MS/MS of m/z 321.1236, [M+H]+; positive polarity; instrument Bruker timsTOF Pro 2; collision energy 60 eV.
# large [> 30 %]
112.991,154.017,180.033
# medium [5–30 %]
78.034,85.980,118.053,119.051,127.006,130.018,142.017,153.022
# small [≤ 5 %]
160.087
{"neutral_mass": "320.1152", "candidate_formulas": "C11H17F5N2O3 (+1.2 ppm), C14H17ClN6O (+3.4 ppm), C11H21ClN6OS (-7.1 ppm); 60 CHNOPSFCl formulas within 10 ppm", "formula": "C14H17ClN6O", "rdbe": "9", "groups": "methoxy; pyrrolidine; pyrimidine; aryl chloride", "smiles": "COC1CC(c2nc(C3CC3)n[nH]2)N(c2ncc(Cl)cn2)C1"}
